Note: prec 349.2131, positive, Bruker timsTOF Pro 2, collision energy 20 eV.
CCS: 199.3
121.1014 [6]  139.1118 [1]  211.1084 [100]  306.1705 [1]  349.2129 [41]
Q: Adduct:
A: [M+H]+
Q: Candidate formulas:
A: C19H28N2O4 (+2.6 ppm), C9H26F2N8O4 (+3.8 ppm), C17H27F3N2O2 (+9.7 ppm); 31 CHNOPSFCl formulas within 10 ppm
Q: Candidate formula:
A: C19H28N2O4
Q: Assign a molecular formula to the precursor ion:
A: C19H29N2O4+
Q: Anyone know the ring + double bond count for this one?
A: 7
Q: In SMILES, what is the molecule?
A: O=C(CCC1CCCCC1)N1CCN(Cc2cc(=O)c(O)co2)CC1
